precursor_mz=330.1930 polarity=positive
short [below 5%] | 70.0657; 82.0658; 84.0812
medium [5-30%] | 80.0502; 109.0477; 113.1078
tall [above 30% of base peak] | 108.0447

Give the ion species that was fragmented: [M+H]+
Formulas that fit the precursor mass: C17H23N5O2 (+1.7 ppm), C14H24FN5O3 (-1.8 ppm), C17H31NOS2 (+3.1 ppm), C14H27ClF3N3 (+3.5 ppm), C9H28ClN9S (-6.0 ppm); 26 CHNOPSFCl formulas within 10 ppm
Provide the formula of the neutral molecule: C17H23N5O2
Formula, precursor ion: C17H24N5O2+
Can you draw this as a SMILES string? Cc1[nH]ccc1C(=O)N1CCCN(Cc2noc(C3CC3)n2)CC1
MS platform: Bruker timsTOF Pro 2
CE: 60 eV
CCS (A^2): 179.8
